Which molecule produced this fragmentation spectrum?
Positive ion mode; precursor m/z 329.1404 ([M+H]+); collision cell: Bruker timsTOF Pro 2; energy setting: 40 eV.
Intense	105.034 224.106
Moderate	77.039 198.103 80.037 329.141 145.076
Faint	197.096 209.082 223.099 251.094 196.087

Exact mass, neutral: 328.1324
Molecular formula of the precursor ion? C20H17N4O+
Write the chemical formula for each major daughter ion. 105.034 C7H5O+, 77.039 C6H5+
Write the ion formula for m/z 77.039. C6H5+
Neutral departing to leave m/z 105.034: C13H12N4
Signature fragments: 105.034 = benzoyl, 77.039 = phenyl
Top-ranked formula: C20H16N4O
Index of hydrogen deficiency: 15
Groups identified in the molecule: amide, benzene ring, imidazole, pyrimidine
In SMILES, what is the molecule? c1ccn2c(NC(=O)c3ccccc3)c(-c3ccc(C)cc3)nc2n1
